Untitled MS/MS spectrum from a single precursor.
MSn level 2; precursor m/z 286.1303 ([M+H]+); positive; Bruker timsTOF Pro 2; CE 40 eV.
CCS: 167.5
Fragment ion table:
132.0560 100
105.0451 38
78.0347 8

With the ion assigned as [M+H]+, the free molecule has mass 286.1303 - 1.0073 = 285.1230.
Mass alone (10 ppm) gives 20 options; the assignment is C14H15N5O2, error +1.6 ppm, RDBE 10.
Fragment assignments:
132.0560 C7H6N3+, loss of C7H10N2O2
105.0451 C6H5N2+, loss of C8H11N3O2
78.0347 C5H4N+, loss of C9H12N4O2
Which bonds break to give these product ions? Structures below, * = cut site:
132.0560 *CNc1cccnc1C#N
105.0451 *c1cccnc1C#N
78.0347 *c1cccnc1*
With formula C14H15N5O2, the structure that explains the spectrum is Cc1noc(C2OCCC2CNc2cccnc2C#N)n1.
